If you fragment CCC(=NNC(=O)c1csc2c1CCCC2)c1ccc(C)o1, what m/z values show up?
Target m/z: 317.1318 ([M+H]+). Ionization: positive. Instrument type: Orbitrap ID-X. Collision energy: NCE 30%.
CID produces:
[165.037,100%],
[136.076,71%],
[317.131,19%],
[179.081,15%],
[121.065,9%],
[108.044,8%],
[235.090,7%],
[109.065,7%]
